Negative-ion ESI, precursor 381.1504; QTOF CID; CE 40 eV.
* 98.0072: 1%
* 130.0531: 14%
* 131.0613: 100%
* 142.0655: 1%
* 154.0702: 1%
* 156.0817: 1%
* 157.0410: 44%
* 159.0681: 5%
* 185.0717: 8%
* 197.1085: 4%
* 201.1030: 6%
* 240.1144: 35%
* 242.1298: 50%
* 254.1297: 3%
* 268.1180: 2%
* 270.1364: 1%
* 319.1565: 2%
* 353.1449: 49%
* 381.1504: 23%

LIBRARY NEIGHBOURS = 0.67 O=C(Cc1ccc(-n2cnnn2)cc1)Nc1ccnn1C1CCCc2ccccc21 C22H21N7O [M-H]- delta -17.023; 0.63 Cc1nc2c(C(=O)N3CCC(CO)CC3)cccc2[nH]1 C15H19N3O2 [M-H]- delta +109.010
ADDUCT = [M-H]-
CANDIDATE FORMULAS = C19H22N6OS (+0.3 ppm), C14H22F4N6S (+3.7 ppm), C17H28ClFO6 (+4.8 ppm); 102 CHNOPSFCl formulas within 10 ppm
FORMULA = C19H22N6OS
PRECURSOR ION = C19H21N6OS-
SMILES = Cc1nc(CN2CCC(C(=O)Nc3cccc(-n4ccnn4)c3)CC2)cs1
